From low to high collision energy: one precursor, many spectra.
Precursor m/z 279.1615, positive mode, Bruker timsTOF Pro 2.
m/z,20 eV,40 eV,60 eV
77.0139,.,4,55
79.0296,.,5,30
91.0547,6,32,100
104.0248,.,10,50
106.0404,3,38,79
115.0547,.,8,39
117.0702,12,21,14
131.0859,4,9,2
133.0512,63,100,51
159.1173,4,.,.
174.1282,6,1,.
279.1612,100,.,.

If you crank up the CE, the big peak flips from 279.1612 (C17H19N4+) to 91.0547 (C7H7+).
{"adduct": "[M+H]+", "formula": "C17H18N4", "smiles": "CC1CC(c2ccccc2)CCN1c1cnc(C#N)cn1", "name": "5-(2-methyl-4-phenylpiperidin-1-yl)pyrazine-2-carbonitrile"}
